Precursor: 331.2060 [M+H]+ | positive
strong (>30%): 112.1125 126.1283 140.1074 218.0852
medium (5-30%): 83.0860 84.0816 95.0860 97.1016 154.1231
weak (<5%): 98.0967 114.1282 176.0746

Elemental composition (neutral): C16H30N2O3S. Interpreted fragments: 218.0852 C9H16NO3S+, 154.1231 C9H16NO+, 140.1074 C8H14NO+, 126.1283 C8H16N+, 112.1125 C7H14N+, 97.1016 C7H13+, 84.0816 C5H10N+, 83.0860 C6H11+. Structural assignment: CC1CCC(NS(=O)(=O)CC(=O)N2CCCC(C)CC2)CC1. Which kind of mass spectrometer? Bruker timsTOF Pro 2. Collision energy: 40 eV. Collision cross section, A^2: 182.3.
